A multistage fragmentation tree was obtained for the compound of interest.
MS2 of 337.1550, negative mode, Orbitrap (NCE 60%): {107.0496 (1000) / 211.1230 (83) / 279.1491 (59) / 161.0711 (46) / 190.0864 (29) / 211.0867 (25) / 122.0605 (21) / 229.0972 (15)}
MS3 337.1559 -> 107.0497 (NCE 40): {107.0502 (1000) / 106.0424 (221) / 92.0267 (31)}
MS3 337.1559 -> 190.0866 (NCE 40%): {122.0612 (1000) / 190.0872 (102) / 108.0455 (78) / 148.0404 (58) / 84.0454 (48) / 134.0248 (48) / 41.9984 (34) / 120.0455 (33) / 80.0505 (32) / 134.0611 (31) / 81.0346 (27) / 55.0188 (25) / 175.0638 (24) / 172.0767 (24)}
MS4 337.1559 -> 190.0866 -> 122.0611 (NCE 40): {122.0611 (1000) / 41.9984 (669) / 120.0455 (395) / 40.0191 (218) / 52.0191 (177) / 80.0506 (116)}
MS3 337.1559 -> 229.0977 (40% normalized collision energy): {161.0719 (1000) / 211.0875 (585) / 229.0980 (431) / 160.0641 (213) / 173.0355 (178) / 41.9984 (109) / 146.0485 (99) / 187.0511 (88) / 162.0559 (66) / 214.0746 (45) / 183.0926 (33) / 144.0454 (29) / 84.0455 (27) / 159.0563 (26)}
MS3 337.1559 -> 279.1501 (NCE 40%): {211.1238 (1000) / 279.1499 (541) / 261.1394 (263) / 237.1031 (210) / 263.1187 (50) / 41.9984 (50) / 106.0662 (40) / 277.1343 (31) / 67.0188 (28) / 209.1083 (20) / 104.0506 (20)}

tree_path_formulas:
C20H21N2O3- -(C13H14N2O2)-> C7H7O-
C20H21N2O3- -(C7H8O)-> C13H13N2O2-
C20H21N2O3- -(C2H2O2)-> C18H19N2O-
- Which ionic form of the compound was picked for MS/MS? [M-H]-
- What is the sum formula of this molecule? C20H22N2O3
- Which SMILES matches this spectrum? c1c(NC(=O)COc2ccccc2C)ccc(C)c1NC(=O)C1CC1
